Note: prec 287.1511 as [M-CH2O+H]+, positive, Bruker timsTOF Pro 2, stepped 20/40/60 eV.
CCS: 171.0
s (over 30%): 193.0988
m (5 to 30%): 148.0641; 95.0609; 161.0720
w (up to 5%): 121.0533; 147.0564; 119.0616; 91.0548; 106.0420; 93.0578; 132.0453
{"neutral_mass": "316.1535", "precursor_ion": "C15H19N4O2+", "fragments": "193.0988 C10H13N2O2+, 148.0641 C8H8N2O+, 95.0609 C5H7N2+", "formula": "C16H20N4O3", "rdbe": "9", "groups": "amide; pyrrolidine", "smiles": "CCc1nocc1C(=O)N1CC2CCCC2(c2nc(C)no2)C1"}
